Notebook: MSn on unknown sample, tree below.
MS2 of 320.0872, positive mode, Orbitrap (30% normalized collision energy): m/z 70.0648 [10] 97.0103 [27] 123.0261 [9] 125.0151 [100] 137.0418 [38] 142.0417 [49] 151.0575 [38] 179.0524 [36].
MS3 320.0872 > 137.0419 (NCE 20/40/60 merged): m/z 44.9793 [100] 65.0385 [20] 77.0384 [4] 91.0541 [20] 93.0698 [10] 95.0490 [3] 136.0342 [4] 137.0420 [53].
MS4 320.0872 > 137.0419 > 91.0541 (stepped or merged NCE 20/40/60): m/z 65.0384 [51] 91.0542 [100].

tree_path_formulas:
C17H19ClNOS+ -(C9H10ClNO)-> C8H9S+ -(CH2S)-> C7H7+
1. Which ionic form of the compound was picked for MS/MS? [M+H]+
2. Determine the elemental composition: C17H18ClNOS
3. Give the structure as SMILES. Cc1ccc(SCCC(=O)NCc2ccccc2Cl)cc1
